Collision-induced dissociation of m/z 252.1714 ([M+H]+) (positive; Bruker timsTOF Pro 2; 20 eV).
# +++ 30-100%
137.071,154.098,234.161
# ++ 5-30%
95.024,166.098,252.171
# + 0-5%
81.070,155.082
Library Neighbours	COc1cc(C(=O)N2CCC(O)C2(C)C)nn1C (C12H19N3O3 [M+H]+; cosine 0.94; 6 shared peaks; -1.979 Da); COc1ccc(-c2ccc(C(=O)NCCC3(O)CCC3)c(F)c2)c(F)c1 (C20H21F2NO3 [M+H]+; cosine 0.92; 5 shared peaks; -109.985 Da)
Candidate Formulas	C10H22FN3O3 (-1.6 ppm), C13H21N3O2 (+3.0 ppm), C11H26NO3P (-3.6 ppm), C12H26ClNO2 (-4.3 ppm), C8H22ClN7 (+6.4 ppm)
Formula	C13H21N3O2
Smiles	CC(C)n1cnc(C(=O)NCC2CCCC2O)c1
